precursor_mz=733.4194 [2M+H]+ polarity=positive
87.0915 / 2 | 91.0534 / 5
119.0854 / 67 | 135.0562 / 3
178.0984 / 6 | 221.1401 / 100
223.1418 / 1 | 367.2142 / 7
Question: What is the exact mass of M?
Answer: 366.2056
Question: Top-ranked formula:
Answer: C21H26N4O2
Question: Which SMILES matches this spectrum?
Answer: CC(C)(C(=O)N1CCN(C(=O)c2cc(C3CC3)[nH]n2)CC1)c1ccccc1
Question: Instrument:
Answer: Bruker timsTOF Pro 2
Question: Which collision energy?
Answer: 60 eV
Question: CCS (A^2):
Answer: 264.1
